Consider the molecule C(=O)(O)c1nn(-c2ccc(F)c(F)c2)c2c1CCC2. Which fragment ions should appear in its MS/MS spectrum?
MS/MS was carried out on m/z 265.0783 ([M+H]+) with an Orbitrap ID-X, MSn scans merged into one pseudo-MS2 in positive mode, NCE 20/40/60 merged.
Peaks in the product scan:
53.0385	9
63.0228	43
80.0493	3
83.0290	3
93.0134	4	C6H2F+
111.0240	8
113.0196	8	C6H3F2+
125.0196	3
126.0274	5
131.0301	9
140.0305	5
141.0258	45
151.0353	3
152.0305	3
153.0383	91
164.0305	2
191.0414	13	C10H5F2N2+
192.0618	4
247.0677	6	C13H9F2N2O+
265.0778	100	C13H11F2N2O2+
